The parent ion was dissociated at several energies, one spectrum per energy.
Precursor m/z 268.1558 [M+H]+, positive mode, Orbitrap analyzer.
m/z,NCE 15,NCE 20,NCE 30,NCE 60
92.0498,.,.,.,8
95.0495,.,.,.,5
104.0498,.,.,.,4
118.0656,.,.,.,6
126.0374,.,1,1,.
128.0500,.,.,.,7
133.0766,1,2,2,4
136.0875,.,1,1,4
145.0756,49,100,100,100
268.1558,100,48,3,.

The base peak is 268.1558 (C15H18N5+) when the collision energy is low and 145.0756 (C9H9N2+) when it is high.
FRAGMENTS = 145.0756 C9H9N2+
FORMULA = C15H17N5
SMILES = Cc1cc(C)nc(NCc2nc3ccccc3n2C)n1
